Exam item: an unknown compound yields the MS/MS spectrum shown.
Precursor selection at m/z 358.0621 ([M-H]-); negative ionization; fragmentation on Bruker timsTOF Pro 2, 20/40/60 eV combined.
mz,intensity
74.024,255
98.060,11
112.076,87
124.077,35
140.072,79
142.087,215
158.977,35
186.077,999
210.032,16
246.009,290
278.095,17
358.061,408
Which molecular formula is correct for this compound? C16H19Cl2NO4. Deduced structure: O=C(O)CN(CCc1ccc(Cl)cc1Cl)C(=O)CC1CCOC1.
